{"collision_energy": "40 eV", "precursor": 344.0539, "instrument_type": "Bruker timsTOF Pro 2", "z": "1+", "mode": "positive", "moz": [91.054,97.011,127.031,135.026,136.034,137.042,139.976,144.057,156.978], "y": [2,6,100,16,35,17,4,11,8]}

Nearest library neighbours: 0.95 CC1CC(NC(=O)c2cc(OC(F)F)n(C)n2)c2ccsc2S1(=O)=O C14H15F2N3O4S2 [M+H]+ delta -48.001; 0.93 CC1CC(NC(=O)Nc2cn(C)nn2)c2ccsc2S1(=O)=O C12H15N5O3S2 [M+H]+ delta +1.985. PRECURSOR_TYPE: [M+H]+. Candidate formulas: C15H18ClNO2S2 (-0.4 ppm), C13H14FN3O3S2 (+1.6 ppm), C9H10FN9OS2 (+9.5 ppm); 112 CHNOPSFCl formulas within 10 ppm. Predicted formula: C13H14FN3O3S2. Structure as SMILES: Cc1[nH]nc(C(=O)NC2CC(C)S(=O)(=O)c3sccc32)c1F.
